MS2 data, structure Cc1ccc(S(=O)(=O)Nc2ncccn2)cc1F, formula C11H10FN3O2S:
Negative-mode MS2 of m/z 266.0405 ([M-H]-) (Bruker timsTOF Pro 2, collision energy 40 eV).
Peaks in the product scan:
mz	rel_int
92.0246	40.6
93.0329	4.6
94.0401	100.0
124.0565	19.3
125.0402	4.3
148.0552	2.7
149.0522	5.6
175.0679	8.5
202.0782	52.4
CCS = 165.3
